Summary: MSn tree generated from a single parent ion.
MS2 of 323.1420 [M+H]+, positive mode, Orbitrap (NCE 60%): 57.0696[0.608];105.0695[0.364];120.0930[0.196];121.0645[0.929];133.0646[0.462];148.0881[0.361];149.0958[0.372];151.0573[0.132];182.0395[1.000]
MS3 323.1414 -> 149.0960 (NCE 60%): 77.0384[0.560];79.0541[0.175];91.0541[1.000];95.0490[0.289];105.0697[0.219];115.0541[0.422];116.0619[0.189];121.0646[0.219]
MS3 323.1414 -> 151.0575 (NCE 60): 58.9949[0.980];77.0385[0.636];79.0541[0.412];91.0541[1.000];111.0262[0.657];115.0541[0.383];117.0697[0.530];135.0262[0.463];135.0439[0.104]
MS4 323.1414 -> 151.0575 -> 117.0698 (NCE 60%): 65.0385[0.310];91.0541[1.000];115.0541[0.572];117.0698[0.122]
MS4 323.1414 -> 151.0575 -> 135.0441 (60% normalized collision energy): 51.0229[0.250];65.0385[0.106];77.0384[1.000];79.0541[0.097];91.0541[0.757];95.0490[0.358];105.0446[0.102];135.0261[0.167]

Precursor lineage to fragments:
C16H23N2O3S+ -(C6H10N2O2S)-> C10H13O+
C16H23N2O3S+ -(C7H12N2O3)-> C9H11S+ -(H2S)-> C9H9+
Formula: C16H22N2O3S
Smiles: CCOc1ccc(C(C)(C)C)cc1S(=O)(=O)n1ccc(C)n1
